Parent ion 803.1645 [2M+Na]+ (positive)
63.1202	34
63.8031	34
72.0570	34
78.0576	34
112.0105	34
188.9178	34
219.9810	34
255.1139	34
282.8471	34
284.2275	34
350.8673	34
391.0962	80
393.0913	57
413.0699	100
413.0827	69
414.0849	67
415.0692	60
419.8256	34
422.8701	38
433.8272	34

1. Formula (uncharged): C16H20F2N2O3S2
2. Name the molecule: 2-tert-butyl-6-{[2-(difluoromethyl)morpholin-4-yl]sulfonyl}-1,3-benzothiazole
3. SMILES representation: CC(C)(C)c1nc2ccc(S(=O)(=O)N3CCOC(C(F)F)C3)cc2s1
4. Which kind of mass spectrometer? Bruker timsTOF Pro 2
5. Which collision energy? 20 eV
6. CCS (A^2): 271.4
